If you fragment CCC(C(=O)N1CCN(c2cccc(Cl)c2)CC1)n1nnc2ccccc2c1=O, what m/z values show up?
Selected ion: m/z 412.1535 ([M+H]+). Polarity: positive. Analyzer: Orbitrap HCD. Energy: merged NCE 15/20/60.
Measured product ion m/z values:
223.0633:1.00, 160.0754:0.85, 162.0911:0.82, 384.1469:0.63, 105.0332:0.51, 197.0839:0.50, 265.1102:0.47, 299.0944:0.39, 132.0804:0.36, 256.0522:0.35, 154.0414:0.30, 195.0682:0.30.
